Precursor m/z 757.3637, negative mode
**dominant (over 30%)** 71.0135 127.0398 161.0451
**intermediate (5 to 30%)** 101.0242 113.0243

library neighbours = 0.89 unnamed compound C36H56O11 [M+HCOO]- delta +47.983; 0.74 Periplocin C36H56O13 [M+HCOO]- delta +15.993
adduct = [M+HCOO]-
neutral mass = 712.3670
formula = C36H56O14
diagnostic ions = 113.0243 = hexuronic-acid or hexose ring fragment
class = Lipids and lipid-like molecules > Steroids and steroid derivatives > Steroid lactones
groups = lactone, alcohol, methoxy, glycoside, steroid-type tetracycle
name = Acobioside a
smiles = COC1C(O)C(OC2CC(O)C3(C)C(CCC4C3CCC3(C)C(C5=CC(=O)OC5)CCC43O)C2)OC(C)C1OC1OC(CO)C(O)C(O)C1O
instrument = Orbitrap ID-X
collision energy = 20% (normalized)
